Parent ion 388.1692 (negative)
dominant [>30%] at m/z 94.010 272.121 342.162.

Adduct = [M+HCOO]-
Candidate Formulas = C16H23F2N3O3 (+0.7 ppm), C11H24ClF2N7O (+3.2 ppm), C9H20F3N9O2 (+5.2 ppm), C14H22F5N3O (+7.8 ppm); 44 CHNOPSFCl formulas within 10 ppm
Formula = C16H23F2N3O3
Fragments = 342.162 C16H22F2N3O3-, 272.121 C12H16F2N3O2-
Rdbe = 6
Groups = amide, alcohol, piperidine, pyrazole
Smiles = O=C(N1CCC(c2ccnn2CCO)CC1)C(F)(F)C1(O)CCC1
Instrument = Bruker timsTOF Pro 2
Collision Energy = 20/40/60 eV combined
Ccs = 197.5
